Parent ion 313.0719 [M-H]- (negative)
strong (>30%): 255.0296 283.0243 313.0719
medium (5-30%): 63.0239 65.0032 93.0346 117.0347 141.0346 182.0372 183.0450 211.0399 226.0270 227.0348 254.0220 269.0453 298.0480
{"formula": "C17H14O6", "groups": "phenol, methoxy, benzene ring", "smiles": "O(C)c1ccc(-c2oc3cc(O)cc(O)c3c(=O)c2OC)cc1", "name": "Ermanin", "reported_from": "Tanacetum microphyllum, Agnorhiza bolanderi, among others", "instrument": "Orbitrap ID-X, MSn scans merged into one pseudo-MS2", "collision_energy": "NCE 20/40/45/60 merged"}
